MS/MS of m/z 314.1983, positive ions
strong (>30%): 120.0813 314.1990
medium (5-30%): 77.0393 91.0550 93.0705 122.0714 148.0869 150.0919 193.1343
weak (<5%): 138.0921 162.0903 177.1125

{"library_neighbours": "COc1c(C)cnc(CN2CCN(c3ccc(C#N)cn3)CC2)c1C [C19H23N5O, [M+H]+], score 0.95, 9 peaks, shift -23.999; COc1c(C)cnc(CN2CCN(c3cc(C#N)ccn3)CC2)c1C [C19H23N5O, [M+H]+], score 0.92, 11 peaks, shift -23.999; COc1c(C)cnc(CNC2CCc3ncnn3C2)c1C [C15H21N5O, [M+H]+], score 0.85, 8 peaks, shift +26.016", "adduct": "[M+H]+", "neutral_mass": "313.1903", "formula": "C17H23N5O", "precursor_ion": "C17H24N5O+", "smiles": "COc1c(C)cnc(CN2CCN(c3cnccn3)CC2)c1C", "instrument": "Bruker timsTOF Pro 2", "collision_energy": "20/40/60 eV combined", "ccs": "180.9"}
